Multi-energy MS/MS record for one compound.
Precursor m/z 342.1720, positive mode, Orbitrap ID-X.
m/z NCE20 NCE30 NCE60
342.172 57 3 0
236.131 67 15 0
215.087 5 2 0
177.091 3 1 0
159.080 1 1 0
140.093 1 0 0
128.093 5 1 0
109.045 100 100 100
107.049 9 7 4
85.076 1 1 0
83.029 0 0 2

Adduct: [M+H]+
Fragments: 109.045 C7H6F+
Formula: C18H20FN5O
Smiles: CCCn1nnnc1NCc1ccccc1OCc1ccc(F)cc1
